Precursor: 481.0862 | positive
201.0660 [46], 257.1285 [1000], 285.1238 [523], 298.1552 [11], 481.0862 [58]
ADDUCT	[M+H]+
FORMULA	C23H21BrN4O3
FRAGMENTS	257.1285 C15H17N2O2+; 201.0660 C11H9N2O2+
GROUPS	benzene ring, aryl bromide
NAME	2-{[3-(2-BROMOPHENYL)-1,2,4-OXADIAZOL-5-YL]METHYL}-6-(4-BUTOXYPHENYL)-2,3-DIHYDROPYRIDAZIN-3-ONE
SMILES	CCCCOc1ccc(-c2ccc(=O)n(Cc3nc(-c4ccccc4Br)no3)n2)cc1
INSTRUMENT	Orbitrap ID-X
COLLISION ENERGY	NCE 20
